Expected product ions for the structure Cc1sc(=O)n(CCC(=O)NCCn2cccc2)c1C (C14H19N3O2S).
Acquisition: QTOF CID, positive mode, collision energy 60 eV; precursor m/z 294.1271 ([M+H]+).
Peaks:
m/z (Th)	70.066	80.051	85.011	87.027	94.065	98.060	102.038	106.066	114.038	130.033	147.091
rel. int.	2	2	2	24	5	28	5	4	31	100	5
assignment	C4H8N+	C5H6N+	-	-	C6H8N+	C5H8NO+	C4H8NS+	-	C5H8NS+	C5H8NOS+	C9H11N2+
